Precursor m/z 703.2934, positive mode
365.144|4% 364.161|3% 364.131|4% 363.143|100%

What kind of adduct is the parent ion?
[2M+Na]+
neutral_monoisotopic_mass:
340.1535
State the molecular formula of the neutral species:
C18H20N4O3
Determine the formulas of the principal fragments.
363.143 C18H20N4NaO3+
Instrument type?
Bruker timsTOF Pro 2
Which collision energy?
40 eV
Collision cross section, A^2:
252.0
